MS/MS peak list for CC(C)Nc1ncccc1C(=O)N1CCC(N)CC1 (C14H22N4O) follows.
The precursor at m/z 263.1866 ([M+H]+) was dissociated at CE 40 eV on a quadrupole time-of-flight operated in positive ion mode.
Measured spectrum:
Tall (> 30 %): 121.040, 145.076
Medium (5–30 %): 93.045, 163.087
Short (≤ 5 %): 84.081, 104.050, 123.056
